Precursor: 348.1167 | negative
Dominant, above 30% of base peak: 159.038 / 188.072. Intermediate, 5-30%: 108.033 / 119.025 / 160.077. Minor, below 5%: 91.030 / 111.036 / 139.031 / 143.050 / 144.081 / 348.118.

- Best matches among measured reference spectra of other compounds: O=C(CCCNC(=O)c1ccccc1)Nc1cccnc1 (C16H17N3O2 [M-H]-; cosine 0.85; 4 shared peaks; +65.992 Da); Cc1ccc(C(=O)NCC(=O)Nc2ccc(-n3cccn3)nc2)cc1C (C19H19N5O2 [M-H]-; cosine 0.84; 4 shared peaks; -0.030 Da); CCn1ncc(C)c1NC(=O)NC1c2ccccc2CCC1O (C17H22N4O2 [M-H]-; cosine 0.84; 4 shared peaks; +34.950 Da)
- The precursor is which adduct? [M-H]-
- Empirical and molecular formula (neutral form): C17H17F2N3O3
- Assign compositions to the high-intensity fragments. 188.072 C11H10NO2-, 159.038 C6H5F2N2O-, 108.033 C5H4N2O-
- Count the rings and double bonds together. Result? 10
- Translate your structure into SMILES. O=C(Nc1ccc(OC(F)F)nc1)NC1c2ccccc2CCC1O
- Assigned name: rac-1-[6-(difluoromethoxy)pyridin-3-yl]-3-[(1R,2S)-2-hydroxy-1,2,3,4-tetrahydronaphthalen-1-yl]urea
- Instrument: Bruker timsTOF Pro 2
- CE: stepped 20/40/60 eV
- Collision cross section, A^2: 193.2
